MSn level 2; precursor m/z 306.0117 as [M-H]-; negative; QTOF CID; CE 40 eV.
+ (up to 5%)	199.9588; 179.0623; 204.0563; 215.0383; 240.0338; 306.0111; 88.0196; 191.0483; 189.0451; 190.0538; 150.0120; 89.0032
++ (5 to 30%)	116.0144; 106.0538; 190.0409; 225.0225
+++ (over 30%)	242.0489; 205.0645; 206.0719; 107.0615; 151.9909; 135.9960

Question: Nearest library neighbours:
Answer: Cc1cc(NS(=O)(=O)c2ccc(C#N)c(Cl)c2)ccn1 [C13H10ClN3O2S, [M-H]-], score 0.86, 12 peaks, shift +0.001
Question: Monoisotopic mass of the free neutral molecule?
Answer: 307.0182
Question: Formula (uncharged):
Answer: C13H10ClN3O2S
Question: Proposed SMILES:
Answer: C(#N)c1ccc(S(=O)(=O)Nc2ccncc2C)cc1Cl
